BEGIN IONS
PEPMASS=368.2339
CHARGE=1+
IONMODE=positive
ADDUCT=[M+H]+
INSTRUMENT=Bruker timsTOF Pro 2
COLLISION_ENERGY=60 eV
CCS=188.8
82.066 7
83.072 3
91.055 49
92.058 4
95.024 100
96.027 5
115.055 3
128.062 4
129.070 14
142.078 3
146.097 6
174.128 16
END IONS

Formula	C22H29N3O2
Smiles	O=C(c1ccn(C2CCCCC2)n1)N1CCCC(CO)(c2ccccc2)C1
